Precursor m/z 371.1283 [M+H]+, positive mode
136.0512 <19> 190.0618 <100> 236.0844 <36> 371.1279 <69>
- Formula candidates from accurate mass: C18H24Cl2N2O2 (-1.2 ppm), C19H19ClN4O2 (+3.7 ppm), C14H19ClF4N4O (+7.2 ppm), C10H18F3N8O2P (-8.7 ppm); 117 CHNOPSFCl formulas within 10 ppm
- Molecular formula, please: C19H19ClN4O2
- What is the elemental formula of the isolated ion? C19H20ClN4O2+
- Structural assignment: O=C(CCn1nc2ccccn2c1=O)N1CCC(c2ccc(Cl)cc2)C1
- Instrument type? Bruker timsTOF Pro 2
- CE: 20 eV
- CCS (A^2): 191.9
